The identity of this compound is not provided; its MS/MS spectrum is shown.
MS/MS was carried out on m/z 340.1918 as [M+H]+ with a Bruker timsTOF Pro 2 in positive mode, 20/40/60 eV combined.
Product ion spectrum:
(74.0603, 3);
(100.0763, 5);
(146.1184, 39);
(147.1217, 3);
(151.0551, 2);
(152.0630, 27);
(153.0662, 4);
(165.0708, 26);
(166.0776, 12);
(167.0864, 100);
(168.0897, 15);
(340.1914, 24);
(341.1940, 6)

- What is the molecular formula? C21H25NO3
- Report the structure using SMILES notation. c1cccc(C(C(=O)N2CCOC(COCC)C2)c2ccccc2)c1
- Molecule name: 1-[2-(ethoxymethyl)morpholin-4-yl]-2,2-diphenylethan-1-one
